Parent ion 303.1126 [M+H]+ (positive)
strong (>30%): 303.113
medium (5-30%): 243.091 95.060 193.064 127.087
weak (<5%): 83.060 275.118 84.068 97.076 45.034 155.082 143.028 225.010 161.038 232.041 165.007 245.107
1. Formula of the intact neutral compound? C11H18N4O4S
2. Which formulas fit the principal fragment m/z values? 243.091 C9H15N4O2S+, 193.064 C6H13N2O3S+, 127.087 C6H11N2O+, 95.060 C5H7N2+, 83.060 C4H7N2+
3. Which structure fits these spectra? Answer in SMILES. COCC(=O)N1CCN(S(=O)(=O)c2cn(C)cn2)CC1
4. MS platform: Orbitrap ID-X
5. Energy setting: NCE 20
